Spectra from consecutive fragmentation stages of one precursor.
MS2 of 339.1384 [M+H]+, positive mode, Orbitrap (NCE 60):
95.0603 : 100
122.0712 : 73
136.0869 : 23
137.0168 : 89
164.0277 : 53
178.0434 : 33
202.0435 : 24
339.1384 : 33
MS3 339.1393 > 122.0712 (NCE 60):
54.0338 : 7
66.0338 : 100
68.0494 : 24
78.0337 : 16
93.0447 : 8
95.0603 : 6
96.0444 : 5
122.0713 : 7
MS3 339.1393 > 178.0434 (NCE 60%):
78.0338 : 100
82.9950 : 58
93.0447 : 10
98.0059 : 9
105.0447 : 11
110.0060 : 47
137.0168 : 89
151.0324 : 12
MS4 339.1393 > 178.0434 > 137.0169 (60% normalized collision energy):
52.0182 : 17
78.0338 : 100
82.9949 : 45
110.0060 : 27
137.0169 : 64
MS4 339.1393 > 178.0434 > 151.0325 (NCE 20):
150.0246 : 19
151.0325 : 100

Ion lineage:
C17H19N6S+ -(C11H11N3S)-> C6H8N3+
C17H19N6S+ -(C9H11N3)-> C8H8N3S+ -(C2H3N)-> C6H5N2S+
C17H19N6S+ -(C9H11N3)-> C8H8N3S+ -(CHN)-> C7H7N2S+
Q: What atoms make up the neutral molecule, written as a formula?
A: C17H18N6S
Q: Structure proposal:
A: Cc1cncnc1N1CC2CN(c3nc4cnccc4s3)CC2C1
